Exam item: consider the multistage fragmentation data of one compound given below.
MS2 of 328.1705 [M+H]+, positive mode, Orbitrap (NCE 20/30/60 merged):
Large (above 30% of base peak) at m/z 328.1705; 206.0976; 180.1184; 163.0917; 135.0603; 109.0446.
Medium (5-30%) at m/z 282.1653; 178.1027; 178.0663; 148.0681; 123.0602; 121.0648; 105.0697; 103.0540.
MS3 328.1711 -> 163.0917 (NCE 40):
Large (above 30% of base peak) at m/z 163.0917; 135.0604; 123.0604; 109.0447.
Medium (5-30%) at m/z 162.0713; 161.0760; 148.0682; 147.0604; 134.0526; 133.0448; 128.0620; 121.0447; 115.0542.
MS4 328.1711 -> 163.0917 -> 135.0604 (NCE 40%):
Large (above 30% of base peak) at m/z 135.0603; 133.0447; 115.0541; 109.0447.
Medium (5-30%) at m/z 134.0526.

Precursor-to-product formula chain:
C20H23FNO2+ -(C9H11NO2)-> C11H12F+ -(C2H4)-> C9H8F+
1. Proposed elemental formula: C20H22FNO2
2. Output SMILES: OC(Cc1ccccc1)C(=O)N1CCC(c2ccc(F)cc2)CC1
